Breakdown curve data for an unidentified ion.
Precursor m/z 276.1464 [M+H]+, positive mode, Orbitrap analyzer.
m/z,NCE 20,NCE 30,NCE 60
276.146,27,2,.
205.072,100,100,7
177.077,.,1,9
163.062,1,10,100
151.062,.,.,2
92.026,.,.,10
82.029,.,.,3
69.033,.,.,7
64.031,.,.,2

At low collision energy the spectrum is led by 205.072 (C9H9N4O2+); at high energy, 163.062 (C7H7N4O+) takes over.
Fragments	205.072 C9H9N4O2+; 163.062 C7H7N4O+
Formula	C13H17N5O2
Smiles	COc1ccc2nnc(CCC(=O)N3CCCC3)n2n1
